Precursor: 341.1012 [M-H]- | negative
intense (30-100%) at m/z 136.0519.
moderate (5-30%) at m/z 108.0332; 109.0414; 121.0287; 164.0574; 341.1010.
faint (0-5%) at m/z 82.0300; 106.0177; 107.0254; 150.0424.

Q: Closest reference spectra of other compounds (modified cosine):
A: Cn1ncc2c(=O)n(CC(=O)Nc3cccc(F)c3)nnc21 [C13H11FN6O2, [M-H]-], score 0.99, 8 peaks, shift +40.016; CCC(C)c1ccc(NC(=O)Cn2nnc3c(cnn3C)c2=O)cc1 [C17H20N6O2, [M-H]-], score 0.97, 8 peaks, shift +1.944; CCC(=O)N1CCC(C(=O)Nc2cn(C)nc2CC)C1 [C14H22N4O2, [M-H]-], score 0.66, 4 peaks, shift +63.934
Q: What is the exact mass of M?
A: 342.1077
Q: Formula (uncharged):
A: C15H14N6O4
Q: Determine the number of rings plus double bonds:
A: 12
Q: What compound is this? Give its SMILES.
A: COC(=O)c1ccc(NC(=O)Cn2nnc3c(cnn3C)c2=O)cc1
Q: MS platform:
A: Bruker timsTOF Pro 2
Q: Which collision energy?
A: 20 eV
Q: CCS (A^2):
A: 185.7
